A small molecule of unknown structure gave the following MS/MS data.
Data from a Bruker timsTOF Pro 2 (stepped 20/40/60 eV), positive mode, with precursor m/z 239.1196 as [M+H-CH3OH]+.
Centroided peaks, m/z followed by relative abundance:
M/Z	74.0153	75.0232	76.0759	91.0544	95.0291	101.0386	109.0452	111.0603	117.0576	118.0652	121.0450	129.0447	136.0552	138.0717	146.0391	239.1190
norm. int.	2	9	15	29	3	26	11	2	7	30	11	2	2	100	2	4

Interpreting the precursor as [M+H-CH3OH]+ gives M = 239.1196 + 31.0189, i.e. 270.1385 Da.
At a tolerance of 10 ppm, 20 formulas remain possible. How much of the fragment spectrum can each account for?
C13H19FN2O3 +2.1 ppm, 99%
C7H20FN6O2P +5.9 ppm, 95%
C16H18N2O2 +6.3 ppm, 48%
Highest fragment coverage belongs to C13H19FN2O3, which deviates by +2.1 ppm and has RDBE 5.
Sub-formulas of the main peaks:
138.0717 C8H9FN+, loss of C4H7NO2
121.0450 C8H6F+, loss of C4H10N2O2
118.0652 C8H8N+, loss of C4H8FNO2
109.0452 C7H6F+, loss of C5H10N2O2; fluorobenzyl
101.0386 C8H5+, loss of C4H11FN2O2
91.0544 C7H7+, loss of C5H9FN2O2; benzyl/tropylium
76.0759 C3H10NO+, loss of C9H6FNO
Match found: C13H19FN2O3 / COC(CNC(=O)NC(C)CO)c1ccc(F)cc1
